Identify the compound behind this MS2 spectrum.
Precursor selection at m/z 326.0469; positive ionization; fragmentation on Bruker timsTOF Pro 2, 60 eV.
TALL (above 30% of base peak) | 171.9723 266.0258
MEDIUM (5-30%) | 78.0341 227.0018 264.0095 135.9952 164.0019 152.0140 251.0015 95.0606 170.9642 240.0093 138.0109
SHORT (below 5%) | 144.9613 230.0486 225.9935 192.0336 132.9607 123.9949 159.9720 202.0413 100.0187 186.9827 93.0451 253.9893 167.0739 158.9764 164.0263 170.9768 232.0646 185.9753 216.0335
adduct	[M+H]+
formula	C14H13Cl2N3O2
smiles	COC(=O)C1CCn2c(nnc2-c2cc(Cl)ccc2Cl)C1
